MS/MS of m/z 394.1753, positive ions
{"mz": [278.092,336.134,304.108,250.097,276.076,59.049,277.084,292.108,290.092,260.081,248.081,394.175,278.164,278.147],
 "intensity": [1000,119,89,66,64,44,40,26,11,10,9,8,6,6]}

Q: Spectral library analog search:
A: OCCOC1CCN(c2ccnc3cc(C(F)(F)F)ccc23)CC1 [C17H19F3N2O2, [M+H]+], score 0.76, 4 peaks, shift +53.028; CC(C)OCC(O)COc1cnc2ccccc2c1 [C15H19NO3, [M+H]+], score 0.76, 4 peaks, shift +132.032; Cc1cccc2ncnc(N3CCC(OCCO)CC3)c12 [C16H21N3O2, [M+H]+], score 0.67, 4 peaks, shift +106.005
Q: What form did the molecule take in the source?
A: [M+H]+
Q: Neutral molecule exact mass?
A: 393.1689
Q: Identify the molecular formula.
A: C22H23N3O4
Q: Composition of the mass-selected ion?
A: C22H24N3O4+
Q: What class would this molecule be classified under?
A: Benzodiazines
Q: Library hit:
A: Erlotinib
Q: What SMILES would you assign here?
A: C(COc1cc2ncnc(Nc3cccc(C#C)c3)c2cc1OCCOC)OC
Q: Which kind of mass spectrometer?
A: Orbitrap ID-X
Q: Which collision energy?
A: NCE 45
